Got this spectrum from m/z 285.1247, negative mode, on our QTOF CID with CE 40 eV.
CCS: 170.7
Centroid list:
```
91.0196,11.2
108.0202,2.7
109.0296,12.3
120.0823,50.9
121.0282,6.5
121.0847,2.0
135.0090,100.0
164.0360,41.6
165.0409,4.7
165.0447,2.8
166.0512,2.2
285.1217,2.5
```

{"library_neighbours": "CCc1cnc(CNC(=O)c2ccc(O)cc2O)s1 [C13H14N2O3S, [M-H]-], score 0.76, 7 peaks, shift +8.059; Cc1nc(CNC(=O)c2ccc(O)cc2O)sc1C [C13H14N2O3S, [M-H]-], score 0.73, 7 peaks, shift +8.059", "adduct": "[M-H]-", "candidate_formulas": "C16H18N2O3 (+0.8 ppm), C14H23O4P (-5.0 ppm), C11H18F4N2O2 (+5.4 ppm), C15H23ClO3 (-5.6 ppm), C11H24FO5P (-9.0 ppm); 31 CHNOPSFCl formulas within 10 ppm", "formula": "C16H18N2O3", "smiles": "CC(C)(CNC(=O)c1ccc(O)cc1O)c1ccncc1", "name": "2,4-dihydroxy-N-[2-methyl-2-(pyridin-4-yl)propyl]benzamide"}
